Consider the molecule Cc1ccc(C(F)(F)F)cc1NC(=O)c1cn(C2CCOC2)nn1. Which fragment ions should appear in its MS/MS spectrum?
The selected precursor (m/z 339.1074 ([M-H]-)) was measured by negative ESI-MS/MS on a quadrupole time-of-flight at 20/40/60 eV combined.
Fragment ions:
|m/z (Th)|intensity|ion|
|---:|---:|---:|
|110.0611|2||
|138.0669|2|C6H8N3O-|
|154.0476|34|C8H6F2N-|
|174.0539|100|C8H7F3N-|
|178.0473|5||
|184.0379|3|C9H5F3N-|
|197.0462|9|C10H5N4O-|
|198.0538|27||
|200.0337|3|C9H5F3NO-|
|224.0339|7||
|225.0327|5||
|240.0518|2||
|311.1020|14||
